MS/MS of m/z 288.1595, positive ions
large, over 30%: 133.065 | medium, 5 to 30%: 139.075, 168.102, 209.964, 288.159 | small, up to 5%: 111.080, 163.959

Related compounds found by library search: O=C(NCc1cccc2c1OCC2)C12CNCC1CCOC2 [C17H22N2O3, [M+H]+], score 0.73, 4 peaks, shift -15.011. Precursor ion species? [M+H]+. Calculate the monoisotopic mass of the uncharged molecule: 287.1521. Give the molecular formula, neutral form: C17H21NO3. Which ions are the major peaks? 168.102 C9H14NO2+; 139.075 C8H11O2+; 133.065 C9H9O+. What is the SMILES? O=C(NCc1cccc2c1OCC2)C12CCCC1OCC2. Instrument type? Orbitrap ID-X. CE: 15% (normalized).
